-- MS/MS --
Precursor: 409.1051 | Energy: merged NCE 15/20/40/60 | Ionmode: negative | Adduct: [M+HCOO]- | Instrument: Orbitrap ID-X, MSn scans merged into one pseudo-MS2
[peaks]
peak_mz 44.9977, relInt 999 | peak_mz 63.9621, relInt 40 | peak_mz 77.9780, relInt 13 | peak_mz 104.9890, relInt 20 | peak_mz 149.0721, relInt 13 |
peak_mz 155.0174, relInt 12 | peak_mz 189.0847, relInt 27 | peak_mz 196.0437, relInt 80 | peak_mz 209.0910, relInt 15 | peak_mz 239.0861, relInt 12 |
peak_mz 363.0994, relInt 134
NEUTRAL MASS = 364.1068
PRECURSOR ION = C16H20F3N2O5S-
FRAGMENTS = 363.0994 C15H18F3N2O3S-, 196.0437 C9H10NO2S-, 63.9621 O2S-
FORMULA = C15H19F3N2O3S
SMILES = O=C(CCC(F)(F)F)N1CCN(S(=O)(=O)Cc2ccccc2)CC1
